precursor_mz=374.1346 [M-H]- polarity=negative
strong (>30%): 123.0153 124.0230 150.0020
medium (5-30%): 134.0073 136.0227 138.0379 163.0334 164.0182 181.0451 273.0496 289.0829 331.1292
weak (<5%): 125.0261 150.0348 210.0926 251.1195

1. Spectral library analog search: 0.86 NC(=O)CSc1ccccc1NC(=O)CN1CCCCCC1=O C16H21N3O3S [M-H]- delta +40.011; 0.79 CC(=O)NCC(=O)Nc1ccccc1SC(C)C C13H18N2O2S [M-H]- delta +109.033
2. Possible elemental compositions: C19H22FN3O2S (+0.5 ppm), C18H21N3O6 (-3.1 ppm), C15H23F5NO2P (+8.6 ppm); 98 CHNOPSFCl formulas within 10 ppm
3. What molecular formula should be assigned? C19H22FN3O2S
4. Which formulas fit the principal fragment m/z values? 150.0020 C7H4NOS-, 124.0230 C6H6NS-, 123.0153 C6H5NS-
5. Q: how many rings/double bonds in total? 10
6. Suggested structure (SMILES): CC(C)N(CC(=O)Nc1ccccc1SCC(N)=O)c1ccc(F)cc1
7. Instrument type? Bruker timsTOF Pro 2
8. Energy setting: 40 eV
9. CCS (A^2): 189.0
